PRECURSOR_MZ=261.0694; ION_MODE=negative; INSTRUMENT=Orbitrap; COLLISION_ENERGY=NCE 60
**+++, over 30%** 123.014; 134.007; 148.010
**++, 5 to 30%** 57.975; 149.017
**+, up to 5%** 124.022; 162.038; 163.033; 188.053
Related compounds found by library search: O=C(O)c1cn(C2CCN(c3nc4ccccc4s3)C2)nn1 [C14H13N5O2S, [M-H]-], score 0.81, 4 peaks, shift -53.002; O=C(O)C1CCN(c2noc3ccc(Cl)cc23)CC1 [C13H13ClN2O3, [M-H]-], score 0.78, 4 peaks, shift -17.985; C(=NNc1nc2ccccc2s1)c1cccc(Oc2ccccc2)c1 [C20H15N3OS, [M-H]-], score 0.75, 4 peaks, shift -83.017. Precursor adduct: [M-H]-. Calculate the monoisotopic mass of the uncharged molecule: 262.0776. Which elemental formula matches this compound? C13H14N2O2S. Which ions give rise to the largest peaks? 188.053 C11H10NS-, 163.033 C8H7N2S-, 162.038 C9H8NS-, 149.017 C7H5N2S-, 148.010 C7H4N2S-, 134.007 C7H4NS-. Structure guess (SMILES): O=C(O)C1CCN(c2nc3ccccc3s2)CC1.
